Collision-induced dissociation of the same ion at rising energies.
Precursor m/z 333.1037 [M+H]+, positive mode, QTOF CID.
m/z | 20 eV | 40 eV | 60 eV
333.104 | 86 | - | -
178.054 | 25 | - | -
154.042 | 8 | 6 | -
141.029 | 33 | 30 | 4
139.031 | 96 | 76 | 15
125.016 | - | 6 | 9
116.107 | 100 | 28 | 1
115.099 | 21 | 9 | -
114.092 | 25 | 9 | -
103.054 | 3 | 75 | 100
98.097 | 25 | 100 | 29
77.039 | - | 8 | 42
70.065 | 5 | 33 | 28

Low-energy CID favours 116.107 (C6H14NO+), whereas high-energy CID favours 103.054 (C8H7+).
Q: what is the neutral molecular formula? C14H21ClN2O3S
Resolved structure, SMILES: CC1CN(S(=O)(=O)NCCc2cccc(Cl)c2)CC(C)O1
